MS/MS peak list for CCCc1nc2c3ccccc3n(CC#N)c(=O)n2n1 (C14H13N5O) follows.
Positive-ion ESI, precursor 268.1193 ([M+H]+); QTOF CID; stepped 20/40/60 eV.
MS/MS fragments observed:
ion at 76.0310, 5
ion at 103.0424, 16
ion at 111.0557, 2
ion at 117.0451, 3
ion at 118.0529, 3
ion at 131.0381, 5
ion at 144.0670, 5
ion at 145.0407, 5
ion at 159.0430, 6
ion at 200.0698, 59 = C10H8N4O+
ion at 213.0776, 20 = C11H9N4O+
ion at 227.0933, 4 = C12H11N4O+
ion at 228.0992, 4 = C12H12N4O+
ion at 268.1197, 100 = C14H14N5O+
